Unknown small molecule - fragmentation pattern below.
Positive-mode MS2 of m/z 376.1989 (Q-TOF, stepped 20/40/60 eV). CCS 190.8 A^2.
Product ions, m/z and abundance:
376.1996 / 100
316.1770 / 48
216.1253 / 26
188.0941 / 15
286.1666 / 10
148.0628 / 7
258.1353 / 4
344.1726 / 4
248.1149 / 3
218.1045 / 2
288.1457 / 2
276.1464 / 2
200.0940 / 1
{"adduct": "[M+H]+", "neutral_losses": "CH4O (methanol) to 344.1726", "formula": "C18H25N5O4", "name": "methyl 1-(9-{[3-(hydroxymethyl)oxetan-3-yl]methyl}-9H-purin-6-yl)-3-methylpiperidine-3-carboxylate", "smiles": "C1OCC1(CO)Cn1cnc2c(N3CCCC(C)(C(=O)OC)C3)ncnc21"}
